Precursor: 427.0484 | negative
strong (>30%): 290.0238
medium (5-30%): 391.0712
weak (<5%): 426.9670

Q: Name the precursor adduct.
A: [M+Cl]-
Q: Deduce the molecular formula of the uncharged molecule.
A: C16H14ClFN6O3
Q: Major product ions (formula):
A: 391.0712 C16H13ClFN6O3-
Q: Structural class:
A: Tetrazoles
Q: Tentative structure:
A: NC(CC(=O)O)Cn1nnc(-c2ccc(Oc3ncc(Cl)cc3F)cc2)n1
Q: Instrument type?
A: Orbitrap ID-X
Q: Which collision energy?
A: NCE 15
